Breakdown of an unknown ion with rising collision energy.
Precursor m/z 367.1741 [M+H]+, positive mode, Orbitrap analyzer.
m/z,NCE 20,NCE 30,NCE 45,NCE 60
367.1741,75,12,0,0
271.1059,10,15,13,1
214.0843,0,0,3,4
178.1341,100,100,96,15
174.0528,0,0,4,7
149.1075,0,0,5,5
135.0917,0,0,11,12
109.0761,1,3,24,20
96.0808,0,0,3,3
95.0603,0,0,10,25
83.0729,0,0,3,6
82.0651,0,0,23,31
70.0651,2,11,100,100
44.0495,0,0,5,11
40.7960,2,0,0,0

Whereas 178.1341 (C10H16N3+) is the most intense fragment under gentle conditions, 70.0651 (C4H8N+) prevails under harsh ones.
Molecular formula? C18H21F3N4O. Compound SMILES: Cn1nccc1C1CCCN(CC(=O)Nc2cccc(C(F)(F)F)c2)C1.
